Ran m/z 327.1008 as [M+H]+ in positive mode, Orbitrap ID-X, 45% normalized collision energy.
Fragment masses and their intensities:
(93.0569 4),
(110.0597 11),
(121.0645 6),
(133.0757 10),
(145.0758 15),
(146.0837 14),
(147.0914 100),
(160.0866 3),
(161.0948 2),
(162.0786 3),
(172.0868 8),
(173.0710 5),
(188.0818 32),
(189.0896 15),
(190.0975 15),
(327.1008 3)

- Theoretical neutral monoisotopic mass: 326.0934
- Annotated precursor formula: C17H16ClN4O+
- Product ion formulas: 188.0818 C10H10N3O+, 147.0914 C9H11N2+, 145.0758 C9H9N2+
- Deduce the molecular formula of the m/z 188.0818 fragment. C10H10N3O+
- m/z 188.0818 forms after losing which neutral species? C7H6ClN
- Formula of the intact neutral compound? C17H15ClN4O
- Sum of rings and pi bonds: 12
- Detected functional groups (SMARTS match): amide; benzene ring; pyridine; imidazole; aryl chloride
- Please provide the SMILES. Cc1ccn2c(C(=O)NN=Cc3ccc(Cl)cc3)c(C)nc2c1
